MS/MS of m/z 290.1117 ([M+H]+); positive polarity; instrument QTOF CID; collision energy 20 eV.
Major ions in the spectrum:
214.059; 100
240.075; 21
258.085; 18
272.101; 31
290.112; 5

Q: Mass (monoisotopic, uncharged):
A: 289.1038
Q: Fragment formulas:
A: 272.101 C12H13F3N3O+, 258.085 C11H11F3N3O+, 240.075 C11H9F3N3+, 214.059 C9H7F3N3+
Q: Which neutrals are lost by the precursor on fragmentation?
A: H2O (water) to 272.101, CH4O (methanol) to 258.085
Q: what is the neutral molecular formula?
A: C12H14F3N3O2
Q: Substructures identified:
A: alcohol, methoxy, nitrile, pyridine, trifluoromethyl
Q: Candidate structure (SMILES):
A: C(F)(F)(F)c1ccc(C#N)c(N(C)CC(O)COC)n1
